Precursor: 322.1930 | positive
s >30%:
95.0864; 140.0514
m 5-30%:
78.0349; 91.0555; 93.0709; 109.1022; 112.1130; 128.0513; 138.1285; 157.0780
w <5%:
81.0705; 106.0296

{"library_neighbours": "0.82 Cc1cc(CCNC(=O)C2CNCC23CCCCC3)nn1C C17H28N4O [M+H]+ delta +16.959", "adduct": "[M+H]+", "candidate_formulas": "C10H24FN9S (-0.7 ppm), C17H24FN3O2 (+1.5 ppm), C14H25F2N3O3 (-2.1 ppm), C12H22F3N7 (-9.8 ppm); 17 CHNOPSFCl formulas within 10 ppm", "formula": "C17H24FN3O2", "fragments": "157.0780 C7H10FN2O+, 140.0514 C7H7FNO+, 138.1285 C9H16N+, 128.0513 C6H7FNO+, 112.1130 C7H14N+, 109.1022 C8H13+, 95.0864 C7H11+, 81.0705 C6H9+", "groups": "amide, methoxy, secondary amine, pyridine, pyrrolidine, aryl fluoride", "smiles": "COc1ccnc(CNC(=O)C2CNCC23CCCCC3)c1F", "instrument": "Bruker timsTOF Pro 2", "collision_energy": "60 eV", "ccs": "180.8"}
